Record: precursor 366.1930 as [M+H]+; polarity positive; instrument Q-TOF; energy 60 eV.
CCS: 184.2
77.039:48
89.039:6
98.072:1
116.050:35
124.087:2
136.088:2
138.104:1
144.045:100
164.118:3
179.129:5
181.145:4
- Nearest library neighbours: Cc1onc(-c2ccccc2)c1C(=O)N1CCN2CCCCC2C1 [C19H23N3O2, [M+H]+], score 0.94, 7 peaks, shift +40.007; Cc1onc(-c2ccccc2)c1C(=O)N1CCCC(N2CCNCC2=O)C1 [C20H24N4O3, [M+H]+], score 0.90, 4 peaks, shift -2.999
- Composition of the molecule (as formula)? C20H23N5O2
- What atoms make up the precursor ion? C20H24N5O2+
- Any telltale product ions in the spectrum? 77.039 = phenyl
- Please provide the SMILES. n1c(C2CCN(C(=O)c3c(-c4ccccc4)noc3C)CC2)n[nH]c1CC
- Substance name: 4-(5-ethyl-1H-1,2,4-triazol-3-yl)-1-(5-methyl-3-phenyl-1,2-oxazole-4-carbonyl)piperidine
